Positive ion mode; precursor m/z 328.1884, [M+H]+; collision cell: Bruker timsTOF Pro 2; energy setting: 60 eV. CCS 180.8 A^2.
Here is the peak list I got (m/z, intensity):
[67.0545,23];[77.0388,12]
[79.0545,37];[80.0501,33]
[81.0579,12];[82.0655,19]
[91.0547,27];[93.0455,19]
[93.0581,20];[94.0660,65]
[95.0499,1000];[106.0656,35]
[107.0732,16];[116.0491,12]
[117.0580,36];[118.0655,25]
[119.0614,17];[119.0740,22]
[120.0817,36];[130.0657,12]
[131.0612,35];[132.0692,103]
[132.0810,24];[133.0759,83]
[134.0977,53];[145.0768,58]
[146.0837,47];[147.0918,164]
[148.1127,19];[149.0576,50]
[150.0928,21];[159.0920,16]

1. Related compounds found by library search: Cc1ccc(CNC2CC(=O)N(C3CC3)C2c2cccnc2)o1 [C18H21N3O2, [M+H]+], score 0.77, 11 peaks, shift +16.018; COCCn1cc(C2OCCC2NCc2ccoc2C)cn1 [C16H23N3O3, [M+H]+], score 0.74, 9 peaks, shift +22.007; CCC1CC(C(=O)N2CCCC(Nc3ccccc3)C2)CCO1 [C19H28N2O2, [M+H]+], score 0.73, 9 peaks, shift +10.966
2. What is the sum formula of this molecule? C16H21N7O
3. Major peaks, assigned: 147.0918 C9H11N2+, 95.0499 C6H7O+, 94.0660 C6H8N+
4. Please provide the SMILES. c12ccc(N3CCC(C)(CNC(=O)C4=CCCC4)C3)nn1nnn2
